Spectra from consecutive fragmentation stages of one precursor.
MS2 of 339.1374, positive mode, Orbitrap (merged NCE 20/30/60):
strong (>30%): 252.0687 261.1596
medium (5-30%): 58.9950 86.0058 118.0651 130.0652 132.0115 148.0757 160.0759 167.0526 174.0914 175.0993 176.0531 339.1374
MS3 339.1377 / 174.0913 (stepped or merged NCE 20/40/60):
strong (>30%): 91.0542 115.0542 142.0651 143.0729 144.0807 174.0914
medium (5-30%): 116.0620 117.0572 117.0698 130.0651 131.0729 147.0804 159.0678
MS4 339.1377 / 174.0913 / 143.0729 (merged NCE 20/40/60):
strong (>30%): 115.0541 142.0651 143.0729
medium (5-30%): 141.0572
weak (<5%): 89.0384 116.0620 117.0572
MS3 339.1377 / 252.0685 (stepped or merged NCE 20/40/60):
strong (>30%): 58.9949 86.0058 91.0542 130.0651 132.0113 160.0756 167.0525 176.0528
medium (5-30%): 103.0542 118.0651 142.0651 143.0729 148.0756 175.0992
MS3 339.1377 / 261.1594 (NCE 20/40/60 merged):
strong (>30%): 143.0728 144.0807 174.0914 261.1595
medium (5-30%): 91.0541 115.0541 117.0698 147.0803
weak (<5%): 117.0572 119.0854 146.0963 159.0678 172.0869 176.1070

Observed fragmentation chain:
C16H23N2O4S+, minus C5H11NO3S gives C11H12NO+, minus CH3O gives C10H9N+
C16H23N2O4S+, minus C4H9NO gives C12H14NO3S+
C16H23N2O4S+, minus CH2O2S gives C15H21N2O2+
1. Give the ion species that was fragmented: [M+H]+
2. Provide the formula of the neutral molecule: C16H22N2O4S
3. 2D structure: COc1ccc(C2NC(C(=O)O)CS2)cc1CN1CCOCC1
